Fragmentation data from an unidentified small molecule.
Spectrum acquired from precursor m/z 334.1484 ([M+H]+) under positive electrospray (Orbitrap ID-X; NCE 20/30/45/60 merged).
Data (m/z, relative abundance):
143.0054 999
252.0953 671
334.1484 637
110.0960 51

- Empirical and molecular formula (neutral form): C18H21ClFN3
- Propose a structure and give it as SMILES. Cc1cnn(C2CC3CCC(C2)N3Cc2c(F)cccc2Cl)c1
